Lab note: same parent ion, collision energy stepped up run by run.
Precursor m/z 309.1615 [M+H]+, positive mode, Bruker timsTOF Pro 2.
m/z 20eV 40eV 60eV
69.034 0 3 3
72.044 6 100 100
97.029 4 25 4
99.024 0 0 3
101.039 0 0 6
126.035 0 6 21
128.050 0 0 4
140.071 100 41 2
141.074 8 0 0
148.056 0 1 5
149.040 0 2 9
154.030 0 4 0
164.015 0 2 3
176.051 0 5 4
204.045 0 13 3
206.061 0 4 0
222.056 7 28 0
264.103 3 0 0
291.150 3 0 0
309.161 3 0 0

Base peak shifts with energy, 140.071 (C7H10NO2+) first, then 72.044 (C3H6NO+) at the top of the ramp.
Which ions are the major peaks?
222.056 C11H9FNO3+; 204.045 C11H7FNO2+; 140.071 C7H10NO2+; 126.035 C6H5FNO+; 97.029 C5H5O2+; 72.044 C3H6NO+
What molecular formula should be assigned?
C16H21FN2O3
Translate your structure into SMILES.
CC(C)Oc1ccc(NC(=O)C2(C(=O)N(C)C)CC2)c(F)c1
Q: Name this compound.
N'1-[2-fluoro-4-(propan-2-yloxy)phenyl]-N1,N1-dimethylcyclopropane-1,1-dicarboxamide
